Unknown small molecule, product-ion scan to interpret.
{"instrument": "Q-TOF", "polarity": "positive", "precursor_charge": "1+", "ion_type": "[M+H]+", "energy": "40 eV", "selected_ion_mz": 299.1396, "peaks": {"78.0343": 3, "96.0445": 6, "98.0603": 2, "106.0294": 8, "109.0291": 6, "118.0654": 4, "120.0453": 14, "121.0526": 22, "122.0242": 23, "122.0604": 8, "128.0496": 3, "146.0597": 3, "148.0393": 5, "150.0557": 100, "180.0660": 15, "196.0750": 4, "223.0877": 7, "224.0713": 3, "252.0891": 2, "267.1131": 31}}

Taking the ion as [M+H]+, the neutral mass is 299.1396 - 1.0073 = 298.1323 Da.
33 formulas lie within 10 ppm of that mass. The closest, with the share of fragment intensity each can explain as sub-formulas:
C17H18N2O3 +1.9 ppm, 100%
C11H19N6O2P +5.4 ppm, 100%
C10H15FN8O2 +7.1 ppm, 100%
Rather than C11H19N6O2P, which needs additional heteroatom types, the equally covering C17H18N2O3 is selected (+1.9 ppm, RDBE 10).
Formulas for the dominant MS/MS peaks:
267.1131 C16H15N2O2+, loss of methanol (CH4O)
180.0660 C9H10NO3+, loss of C8H9N
150.0557 C8H8NO2+, loss of C9H11NO
122.0242 C6H4NO2+, loss of C11H15NO
121.0526 C7H7NO+, loss of C10H12NO2
Each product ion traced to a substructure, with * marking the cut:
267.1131 *CCn1cc(C(=O)N2CCc3ccccc32)ccc1=O
180.0660 *C(=O)c1ccc(=O)n(CCOC)c1
150.0557 *c1ccc(=O)n(CCOC)c1
122.0242 *C(=O)c1ccc(=O)n(*)c1
This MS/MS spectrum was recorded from COCCn1cc(C(=O)N2CCc3ccccc32)ccc1=O, which has the formula C17H18N2O3.
